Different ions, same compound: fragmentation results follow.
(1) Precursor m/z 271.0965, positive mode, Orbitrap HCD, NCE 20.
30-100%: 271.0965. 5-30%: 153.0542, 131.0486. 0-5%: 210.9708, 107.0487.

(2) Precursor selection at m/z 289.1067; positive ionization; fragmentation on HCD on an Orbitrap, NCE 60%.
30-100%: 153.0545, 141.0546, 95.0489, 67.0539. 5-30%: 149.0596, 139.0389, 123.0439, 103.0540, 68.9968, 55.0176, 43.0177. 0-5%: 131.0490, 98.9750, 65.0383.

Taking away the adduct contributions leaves 288.0998 from 271.0965 as [M+H-H2O]+, 288.0994 from 289.1067 as [M+H]+.
{"formula": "C16H16O5", "fragments": "from the [M+H]+ precursor, 153.0545 C8H9O3+, 141.0546 C7H9O3+, 95.0489 C6H7O+, 67.0539 C5H7+, 55.0176 C3H3O+", "smiles": "COc1cc(O)cc(O)c1CCC(=O)c1ccc(O)cc1", "name": "Loureirin D", "reported_from": "Dracaena cochinchinensis"}
